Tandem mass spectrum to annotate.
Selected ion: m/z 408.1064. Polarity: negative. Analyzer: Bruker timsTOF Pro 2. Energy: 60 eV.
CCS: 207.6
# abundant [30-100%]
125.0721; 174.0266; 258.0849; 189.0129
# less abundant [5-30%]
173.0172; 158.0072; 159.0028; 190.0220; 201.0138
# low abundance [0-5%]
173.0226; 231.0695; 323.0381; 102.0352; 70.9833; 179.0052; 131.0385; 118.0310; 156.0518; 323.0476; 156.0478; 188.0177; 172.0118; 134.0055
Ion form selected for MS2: [M-H]-. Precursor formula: C18H22N3O4S2-. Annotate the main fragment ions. 201.0138 C10H5N2OS-, 173.0172 C9H5N2S-, 158.0072 C9H4NS-. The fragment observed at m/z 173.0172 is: C9H5N2S-. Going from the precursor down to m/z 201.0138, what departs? C8H17NO3S. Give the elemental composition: C18H23N3O4S2. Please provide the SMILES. CC(C)CC(=O)Nc1nc(-c2ccc(S(=O)(=O)N3CCOCC3)cc2)cs1. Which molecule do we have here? 3-methyl-N-{4-[4-(morpholine-4-sulfonyl)phenyl]-1,3-thiazol-2-yl}butanamide.
